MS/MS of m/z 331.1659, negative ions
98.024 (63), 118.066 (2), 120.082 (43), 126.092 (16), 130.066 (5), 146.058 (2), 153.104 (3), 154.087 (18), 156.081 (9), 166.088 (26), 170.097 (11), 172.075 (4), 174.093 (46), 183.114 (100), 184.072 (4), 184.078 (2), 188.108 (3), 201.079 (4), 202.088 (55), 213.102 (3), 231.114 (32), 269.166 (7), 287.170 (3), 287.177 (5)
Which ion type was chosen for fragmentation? [M-H]-. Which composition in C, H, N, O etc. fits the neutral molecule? C18H24N2O4. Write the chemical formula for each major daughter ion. 202.088 C12H12NO2-, 183.114 C9H15N2O2-, 174.093 C11H12NO-, 120.082 C8H10N-, 98.024 C4H4NO2-. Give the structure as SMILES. Cc1cc(C)c(C(=O)O)cc1NC(=O)C1CC(=O)N(CC(C)C)C1. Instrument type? Bruker timsTOF Pro 2. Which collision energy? 40 eV. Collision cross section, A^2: 195.5.
